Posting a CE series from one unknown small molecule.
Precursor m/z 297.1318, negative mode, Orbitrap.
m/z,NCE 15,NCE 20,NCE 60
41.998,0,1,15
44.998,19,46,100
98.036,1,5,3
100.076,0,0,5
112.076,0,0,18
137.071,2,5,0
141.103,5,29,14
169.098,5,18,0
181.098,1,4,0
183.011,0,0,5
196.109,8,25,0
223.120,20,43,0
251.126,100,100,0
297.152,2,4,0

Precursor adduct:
[M+HCOO]-
Assign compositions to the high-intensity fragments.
251.126 C10H15N6O2-; 223.120 C10H15N4O2-; 169.098 C8H13N2O2-; 141.103 C7H13N2O-; 112.076 C6H10NO-; 41.998 CNO-
Chemical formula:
C10H16N6O2
What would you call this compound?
3-(propan-2-yl)-4-[2-(1H-1,2,3,4-tetrazol-1-yl)acetyl]piperazin-2-one
What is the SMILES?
CC(C)C1C(=O)NCCN1C(=O)Cn1cnnn1
